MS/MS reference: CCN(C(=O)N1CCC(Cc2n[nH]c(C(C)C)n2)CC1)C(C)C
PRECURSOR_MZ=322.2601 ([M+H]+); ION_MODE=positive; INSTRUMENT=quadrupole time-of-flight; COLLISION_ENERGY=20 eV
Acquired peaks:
{"m_z": [235.1560,114.0916,322.2603,72.0449], "rel": [1.00,0.19,0.19,0.06], "label": ["C12H19N4O+","C6H12NO+","C17H32N5O+","C3H6NO+"]}
CCS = 178.5
